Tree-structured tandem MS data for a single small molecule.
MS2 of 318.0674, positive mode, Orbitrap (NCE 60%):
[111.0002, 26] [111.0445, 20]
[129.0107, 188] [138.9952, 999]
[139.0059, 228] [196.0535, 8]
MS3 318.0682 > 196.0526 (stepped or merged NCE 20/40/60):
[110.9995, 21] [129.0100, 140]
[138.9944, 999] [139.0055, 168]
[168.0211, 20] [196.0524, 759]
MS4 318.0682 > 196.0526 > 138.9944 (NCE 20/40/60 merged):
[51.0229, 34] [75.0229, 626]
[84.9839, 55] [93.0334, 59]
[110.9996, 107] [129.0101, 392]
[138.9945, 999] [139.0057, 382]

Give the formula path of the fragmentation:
C12H17ClN3O3S+ -(C2H6N2O2S)-> C10H11ClNO+ -(C3H7N)-> C7H4ClO+
Question: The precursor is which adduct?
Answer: [M+H]+
Question: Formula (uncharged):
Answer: C12H16ClN3O3S
Question: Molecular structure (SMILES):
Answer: NS(=O)(=O)N1CCCN(C(=O)c2ccc(Cl)cc2)CC1
